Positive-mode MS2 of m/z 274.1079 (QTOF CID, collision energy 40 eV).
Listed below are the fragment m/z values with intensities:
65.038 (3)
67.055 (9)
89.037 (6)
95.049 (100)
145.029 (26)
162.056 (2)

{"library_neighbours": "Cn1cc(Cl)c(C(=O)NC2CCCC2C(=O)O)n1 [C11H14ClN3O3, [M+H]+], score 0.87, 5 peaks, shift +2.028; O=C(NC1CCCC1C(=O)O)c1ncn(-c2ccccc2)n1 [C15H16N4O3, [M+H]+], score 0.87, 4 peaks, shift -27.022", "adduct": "[M+H]+", "formula": "C15H15NO4", "fragments": "145.029 C9H5O2+, 95.049 C6H7O+, 89.037 C7H5+, 67.055 C5H7+, 65.038 C5H5+", "rdbe": "9", "smiles": "C1CCC(C(=O)O)C1NC(=O)c1cc2ccccc2o1"}
